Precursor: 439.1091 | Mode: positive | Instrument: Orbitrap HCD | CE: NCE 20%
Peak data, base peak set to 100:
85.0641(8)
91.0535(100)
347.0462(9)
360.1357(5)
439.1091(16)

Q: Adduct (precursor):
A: [M+H]+
Q: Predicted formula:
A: C20H23ClN2O5S
Q: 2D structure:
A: O=C(COc1ccc(S(=O)(=O)NCc2ccccc2)cc1Cl)NCC1CCCO1
